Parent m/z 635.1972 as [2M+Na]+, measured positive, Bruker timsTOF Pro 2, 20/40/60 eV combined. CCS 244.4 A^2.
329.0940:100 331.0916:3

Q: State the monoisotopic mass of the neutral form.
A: 306.1038
Q: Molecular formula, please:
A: C15H18N2O3S
